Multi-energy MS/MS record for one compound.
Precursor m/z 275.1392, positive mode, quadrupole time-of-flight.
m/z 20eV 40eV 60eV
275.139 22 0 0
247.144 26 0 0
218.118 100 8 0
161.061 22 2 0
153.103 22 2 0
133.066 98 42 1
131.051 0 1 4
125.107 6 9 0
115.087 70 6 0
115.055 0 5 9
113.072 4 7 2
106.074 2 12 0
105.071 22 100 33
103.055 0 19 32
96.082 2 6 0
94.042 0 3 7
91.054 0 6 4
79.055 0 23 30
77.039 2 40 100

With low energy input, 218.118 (C13H16NO2+) is the prominent product ion; with high energy input, 77.039 (C6H5+) is.
Q: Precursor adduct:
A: [M+H]+
Q: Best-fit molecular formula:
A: C15H18N2O3
Q: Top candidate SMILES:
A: CC1CN(C(=O)C2(Oc3ccccc3)CC2)CC(=O)N1
